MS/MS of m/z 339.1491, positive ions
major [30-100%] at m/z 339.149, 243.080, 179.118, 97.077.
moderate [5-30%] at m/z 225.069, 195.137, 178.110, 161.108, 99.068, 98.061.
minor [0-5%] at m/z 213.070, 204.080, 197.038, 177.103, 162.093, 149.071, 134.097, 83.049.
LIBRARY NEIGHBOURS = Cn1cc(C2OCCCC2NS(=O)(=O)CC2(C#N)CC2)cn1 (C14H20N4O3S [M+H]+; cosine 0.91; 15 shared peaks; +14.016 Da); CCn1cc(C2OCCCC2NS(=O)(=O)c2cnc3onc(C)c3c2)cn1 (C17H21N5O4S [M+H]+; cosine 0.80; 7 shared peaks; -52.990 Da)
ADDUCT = [M+H]+
FORMULA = C15H22N4O3S
FRAGMENTS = 243.080 C10H15N2O3S+, 225.069 C10H13N2O2S+, 179.118 C10H15N2O+, 178.110 C10H14N2O+, 161.108 C10H13N2+, 149.071 C8H9N2O+, 98.061 C5H8NO+, 97.077 C5H9N2+
SMILES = CCn1cc(C2OCCCC2NS(=O)(=O)CC2(C#N)CC2)cn1
INSTRUMENT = Bruker timsTOF Pro 2
COLLISION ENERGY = 20 eV
CCS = 175.1
